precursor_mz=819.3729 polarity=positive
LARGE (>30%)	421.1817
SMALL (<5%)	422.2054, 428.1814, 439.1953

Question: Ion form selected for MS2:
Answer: [2M+Na]+
Question: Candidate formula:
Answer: C19H25F3N4O2
Question: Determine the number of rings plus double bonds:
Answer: 8
Question: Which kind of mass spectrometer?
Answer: Bruker timsTOF Pro 2
Question: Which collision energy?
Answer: stepped 20/40/60 eV
Question: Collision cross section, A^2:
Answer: 270.5
